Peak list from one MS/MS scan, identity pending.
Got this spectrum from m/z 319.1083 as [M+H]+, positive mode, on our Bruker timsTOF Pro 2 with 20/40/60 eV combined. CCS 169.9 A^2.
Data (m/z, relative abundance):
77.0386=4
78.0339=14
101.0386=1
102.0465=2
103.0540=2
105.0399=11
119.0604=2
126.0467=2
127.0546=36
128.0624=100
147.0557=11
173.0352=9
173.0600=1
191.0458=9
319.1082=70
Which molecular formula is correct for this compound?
C19H14N2O3
Proposed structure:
O=C(OCCC#Cc1ccccc1)c1cnc2ccccn2c1=O
